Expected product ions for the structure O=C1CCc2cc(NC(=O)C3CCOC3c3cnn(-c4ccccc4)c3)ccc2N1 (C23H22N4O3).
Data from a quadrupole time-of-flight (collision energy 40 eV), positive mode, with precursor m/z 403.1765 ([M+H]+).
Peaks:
over 30%	161.0714,189.0665,197.1077,215.1189,403.1787
5 to 30%	104.0496,157.0764,170.0969,182.0850,213.1030,241.0978,317.1409
Collision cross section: 211.1
